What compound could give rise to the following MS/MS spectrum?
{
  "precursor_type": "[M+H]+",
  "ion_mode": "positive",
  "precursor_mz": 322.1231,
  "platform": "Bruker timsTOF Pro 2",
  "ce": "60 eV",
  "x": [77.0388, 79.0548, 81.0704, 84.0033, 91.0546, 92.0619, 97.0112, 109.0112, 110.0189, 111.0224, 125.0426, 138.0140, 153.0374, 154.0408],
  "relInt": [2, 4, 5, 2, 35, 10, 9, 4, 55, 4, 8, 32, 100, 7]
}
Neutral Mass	321.1147
Precursor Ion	C15H20N3O3S+
Fragments	153.0374 C8H9OS+; 125.0426 C7H9S+; 110.0189 C6H6S+; 109.0112 C6H5S+; 97.0112 C5H5S+
Formula	C15H19N3O3S
Rdbe	8
Groups	amide, thiophene
Name	5-ethyl-4-methyl-N-[4-(1,2,4-oxadiazol-3-yl)oxan-4-yl]thiophene-2-carboxamide
Smiles	CCc1sc(C(=O)NC2(c3ncon3)CCOCC2)cc1C
